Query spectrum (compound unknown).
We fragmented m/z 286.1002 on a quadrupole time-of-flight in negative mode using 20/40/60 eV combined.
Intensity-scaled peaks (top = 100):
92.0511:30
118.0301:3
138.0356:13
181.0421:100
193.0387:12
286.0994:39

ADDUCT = [M-H]-
PRECURSOR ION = C15H13FN3O2-
FORMULA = C15H14FN3O2
RDBE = 10
GROUPS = amide; benzene ring; pyridine; aryl fluoride
SMILES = NC(=O)c1cc(F)cc(C(=O)NCCc2ccccn2)c1
